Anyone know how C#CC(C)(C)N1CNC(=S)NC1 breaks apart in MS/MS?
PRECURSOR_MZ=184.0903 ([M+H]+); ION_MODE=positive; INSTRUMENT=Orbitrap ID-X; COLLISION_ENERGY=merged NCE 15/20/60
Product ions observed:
41.0385 : 58
59.9900 : 106
65.0383 : 62
67.0540 : 132
89.0165 : 72
96.0805 : 999
184.0904 : 168
